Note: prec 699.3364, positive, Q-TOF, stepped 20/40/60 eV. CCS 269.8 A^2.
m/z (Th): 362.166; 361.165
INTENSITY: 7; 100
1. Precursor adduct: [2M+Na]+
2. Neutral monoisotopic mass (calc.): 338.1743
3. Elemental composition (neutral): C19H22N4O2
